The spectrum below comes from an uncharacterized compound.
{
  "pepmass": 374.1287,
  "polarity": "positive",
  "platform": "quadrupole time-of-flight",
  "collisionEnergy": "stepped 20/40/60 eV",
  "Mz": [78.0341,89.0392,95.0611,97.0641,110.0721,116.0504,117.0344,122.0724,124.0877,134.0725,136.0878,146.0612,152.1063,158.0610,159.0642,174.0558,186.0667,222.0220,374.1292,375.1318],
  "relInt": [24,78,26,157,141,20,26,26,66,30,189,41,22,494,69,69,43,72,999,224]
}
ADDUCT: [M+H]+
NEUTRAL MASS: 373.1209
FRAGMENTS: 222.0220 C10H8NO3S+, 158.0610 C10H8NO+, 136.0878 C7H10N3+, 124.0877 C6H10N3+, 110.0721 C5H8N3+
FORMULA: C17H19N5O3S
GROUPS: sulfonamide; benzene ring
SMILES: Cc1nc2n(n1)CC(NS(=O)(=O)c1ccc(-c3coc(C)n3)cc1)CC2
